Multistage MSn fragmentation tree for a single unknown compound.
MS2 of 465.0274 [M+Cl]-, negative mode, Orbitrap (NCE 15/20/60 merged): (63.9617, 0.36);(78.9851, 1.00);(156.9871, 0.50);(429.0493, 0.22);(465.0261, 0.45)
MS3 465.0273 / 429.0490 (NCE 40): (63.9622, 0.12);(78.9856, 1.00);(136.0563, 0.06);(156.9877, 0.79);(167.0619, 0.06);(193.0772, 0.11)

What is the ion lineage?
C18H20Cl2FN2O3S2-, minus ClH gives C18H19ClFN2O3S2-
Formula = C18H20ClFN2O3S2
Smiles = CS(=O)(=O)N(CC(=O)NCCSCc1cccc(Cl)c1)c1ccc(F)cc1
